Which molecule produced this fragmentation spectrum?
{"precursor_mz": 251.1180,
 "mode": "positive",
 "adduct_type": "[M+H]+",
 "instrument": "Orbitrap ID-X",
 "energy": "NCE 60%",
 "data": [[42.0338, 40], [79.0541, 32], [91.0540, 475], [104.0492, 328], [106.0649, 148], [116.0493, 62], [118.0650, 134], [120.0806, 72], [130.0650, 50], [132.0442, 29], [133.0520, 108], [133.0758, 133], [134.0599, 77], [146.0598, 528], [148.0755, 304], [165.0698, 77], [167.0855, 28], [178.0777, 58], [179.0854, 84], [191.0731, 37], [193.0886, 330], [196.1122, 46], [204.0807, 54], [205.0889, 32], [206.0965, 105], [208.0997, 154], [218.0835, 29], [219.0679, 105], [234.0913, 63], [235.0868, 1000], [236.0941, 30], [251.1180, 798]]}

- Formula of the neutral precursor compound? C16H14N2O
- Identified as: Arborine
- 2D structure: Cn1c(Cc2ccccc2)nc(=O)c2ccccc21
- Has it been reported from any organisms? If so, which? Glycosmis pentaphylla, Glycosmis angustifolia
